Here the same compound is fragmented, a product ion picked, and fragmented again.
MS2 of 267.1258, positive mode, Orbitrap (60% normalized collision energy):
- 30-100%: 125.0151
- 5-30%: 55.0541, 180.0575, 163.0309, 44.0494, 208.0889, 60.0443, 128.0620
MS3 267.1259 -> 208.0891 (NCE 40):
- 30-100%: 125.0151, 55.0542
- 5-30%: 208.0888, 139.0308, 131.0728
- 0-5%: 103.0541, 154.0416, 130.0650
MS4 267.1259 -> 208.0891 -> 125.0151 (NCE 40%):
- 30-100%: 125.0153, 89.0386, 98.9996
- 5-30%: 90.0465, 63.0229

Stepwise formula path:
C14H20ClN2O+ -(C2H5NO)-> C12H15ClN+ -(C5H9N)-> C7H6Cl+
Adduct: [M+H]+
Formula: C14H19ClN2O
Smiles: c1cc(Cl)ccc1CC1CC(NC(C)=O)CCN1
